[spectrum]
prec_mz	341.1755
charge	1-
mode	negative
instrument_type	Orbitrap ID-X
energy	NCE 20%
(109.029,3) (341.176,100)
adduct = [M-H]-
formula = C21H26O4
precursor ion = C21H25O4-
fragments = 109.029 C6H5O2-
class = Organic oxygen compounds / Organooxygen compounds
np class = Polyketides; Aromatic polyketides
smiles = O=C(CCCCCCCCc1ccc(O)cc1)c1c(O)cccc1O
name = Malabaricone B
reported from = Myristica malabarica, Myristica fragrans, Myristica dactyloides, Myristica maingayi, among others
